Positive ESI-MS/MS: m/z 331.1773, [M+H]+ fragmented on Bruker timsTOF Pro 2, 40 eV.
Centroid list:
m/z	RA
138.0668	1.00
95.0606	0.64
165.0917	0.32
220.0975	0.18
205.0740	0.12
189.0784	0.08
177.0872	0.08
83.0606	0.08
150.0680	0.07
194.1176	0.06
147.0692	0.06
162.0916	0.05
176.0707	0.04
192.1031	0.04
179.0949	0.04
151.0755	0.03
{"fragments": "220.0975 C12H14NO3+; 194.1176 C11H16NO2+; 165.0917 C10H13O2+; 162.0916 C10H12NO+; 150.0680 C7H8N3O+; 138.0668 C6H8N3O+; 95.0606 C5H7N2+; 83.0606 C4H7N2+", "formula": "C17H22N4O3", "groups": "methoxy; urea; benzene ring; pyrazole", "smiles": "c1c2c(cc(OC)c1OC)CCN(C(=O)NCc1ccnn1C)C2", "name": "6,7-dimethoxy-N-[(1-methyl-1H-pyrazol-5-yl)methyl]-1,2,3,4-tetrahydroisoquinoline-2-carboxamide"}
